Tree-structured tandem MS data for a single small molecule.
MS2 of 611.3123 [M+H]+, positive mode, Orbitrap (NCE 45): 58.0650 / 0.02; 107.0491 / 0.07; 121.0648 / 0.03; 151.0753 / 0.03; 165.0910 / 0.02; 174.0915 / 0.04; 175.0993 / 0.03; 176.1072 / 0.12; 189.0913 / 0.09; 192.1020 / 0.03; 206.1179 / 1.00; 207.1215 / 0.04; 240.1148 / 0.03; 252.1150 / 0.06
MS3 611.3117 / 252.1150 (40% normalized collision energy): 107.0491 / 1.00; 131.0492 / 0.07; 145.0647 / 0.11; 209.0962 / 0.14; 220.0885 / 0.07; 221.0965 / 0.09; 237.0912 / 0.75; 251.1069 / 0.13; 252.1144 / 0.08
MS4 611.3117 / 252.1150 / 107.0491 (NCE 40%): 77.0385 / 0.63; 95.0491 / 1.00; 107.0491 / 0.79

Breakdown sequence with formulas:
C37H43N2O6+, minus C20H27N2O4 gives C17H16O2+, minus C10H9O gives C7H7O+
Determine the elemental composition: C37H42N2O6. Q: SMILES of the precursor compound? COc1cc2c(cc1OC)C(Cc1ccc(O)c(Oc3cc4c(cc3OC)CCN(C)C4Cc3ccc(O)cc3)c1)N(C)CC2. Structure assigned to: Liensinine.
